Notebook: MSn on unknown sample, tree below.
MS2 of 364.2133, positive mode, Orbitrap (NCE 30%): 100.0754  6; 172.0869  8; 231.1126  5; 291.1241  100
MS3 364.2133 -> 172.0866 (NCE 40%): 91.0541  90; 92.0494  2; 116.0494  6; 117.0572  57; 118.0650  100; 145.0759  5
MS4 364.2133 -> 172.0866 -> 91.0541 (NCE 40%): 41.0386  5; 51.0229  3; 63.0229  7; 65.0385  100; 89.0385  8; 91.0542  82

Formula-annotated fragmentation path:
C21H26N5O+ -(C11H16N2O)-> C10H10N3+ -(C3H3N3)-> C7H7+
Q: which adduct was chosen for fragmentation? [M+H]+
Anyone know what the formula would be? C21H25N5O
Compound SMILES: CCN(CC)C(=O)c1ccc(NCc2ccc(-n3cncn3)c(C)c2)cc1
Name: N,N-diethyl-4-({[3-methyl-4-(1H-1,2,4-triazol-1-yl)phenyl]methyl}amino)benzamide
